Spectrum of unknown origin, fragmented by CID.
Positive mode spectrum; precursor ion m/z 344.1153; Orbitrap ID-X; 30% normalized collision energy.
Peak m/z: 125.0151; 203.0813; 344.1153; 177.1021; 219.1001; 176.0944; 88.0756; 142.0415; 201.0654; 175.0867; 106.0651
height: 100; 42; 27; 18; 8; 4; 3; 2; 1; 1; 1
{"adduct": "[M+H]+", "formula": "C18H18ClN3O2", "smiles": "CN1C(=O)CCc2cc(NC(=O)NCc3ccc(Cl)cc3)ccc21"}
